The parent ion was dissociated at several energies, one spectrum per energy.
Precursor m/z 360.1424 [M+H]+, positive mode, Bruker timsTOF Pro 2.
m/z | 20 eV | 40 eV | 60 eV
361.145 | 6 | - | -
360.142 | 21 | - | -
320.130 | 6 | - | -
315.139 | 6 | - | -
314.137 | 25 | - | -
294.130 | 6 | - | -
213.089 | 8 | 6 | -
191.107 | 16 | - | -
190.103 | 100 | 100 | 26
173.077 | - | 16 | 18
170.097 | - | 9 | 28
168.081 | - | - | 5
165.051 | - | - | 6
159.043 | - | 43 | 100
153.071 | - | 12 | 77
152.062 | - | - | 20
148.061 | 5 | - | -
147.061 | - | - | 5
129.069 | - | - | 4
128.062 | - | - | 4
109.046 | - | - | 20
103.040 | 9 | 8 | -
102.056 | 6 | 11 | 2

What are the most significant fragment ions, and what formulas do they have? 314.137 C16H19F3NO2+; 159.043 C8H6F3+; 102.056 C4H8NO2+. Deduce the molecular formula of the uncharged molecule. C17H20F3NO4. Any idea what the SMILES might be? C(=O)(O)C(C)(OC)C(=O)NC1CCCC1c1ccccc1C(F)(F)F.
